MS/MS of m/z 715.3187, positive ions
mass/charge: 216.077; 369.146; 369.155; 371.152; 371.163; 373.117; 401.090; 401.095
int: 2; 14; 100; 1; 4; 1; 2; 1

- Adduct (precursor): [2M+Na]+
- What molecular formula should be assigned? C17H22N4O4
- Structure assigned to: 5-{ethyl[(furan-3-yl)methyl]carbamoyl}-1-(1-methyl-1H-pyrazol-4-yl)pyrrolidine-2-carboxylic acid
- Connectivity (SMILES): CCN(Cc1ccoc1)C(=O)C1CCC(C(=O)O)N1c1cnn(C)c1
- Which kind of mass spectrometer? Bruker timsTOF Pro 2
- Energy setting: 40 eV
- CCS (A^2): 255.2
